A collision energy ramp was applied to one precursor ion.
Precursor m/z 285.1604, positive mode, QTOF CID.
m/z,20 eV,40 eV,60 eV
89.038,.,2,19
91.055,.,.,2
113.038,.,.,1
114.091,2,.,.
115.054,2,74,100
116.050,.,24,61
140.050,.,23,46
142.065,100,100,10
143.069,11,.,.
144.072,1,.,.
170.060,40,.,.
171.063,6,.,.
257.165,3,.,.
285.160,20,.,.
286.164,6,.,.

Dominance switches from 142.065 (C10H8N+) to 115.054 (C9H7+) across the collision energy range.
adduct: [M+H]+
formula: C17H20N2O2
name: 4-[1-(6-methyl-1,4-oxazepane-4-carbonyl)cyclopropyl]benzonitrile
smiles: c1(C#N)ccc(C2(C(=O)N3CCOCC(C)C3)CC2)cc1
